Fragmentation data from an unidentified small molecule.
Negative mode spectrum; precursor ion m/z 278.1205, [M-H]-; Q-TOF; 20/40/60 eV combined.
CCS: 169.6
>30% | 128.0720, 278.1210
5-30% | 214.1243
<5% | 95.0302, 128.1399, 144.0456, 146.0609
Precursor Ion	C15H17FNO3-
Formula	C15H18FNO3
Rdbe	7
Groups	carboxylic acid; amide; benzene ring; aryl fluoride
Smiles	O=C(CCc1ccccc1F)NC1(C(=O)O)CCCC1
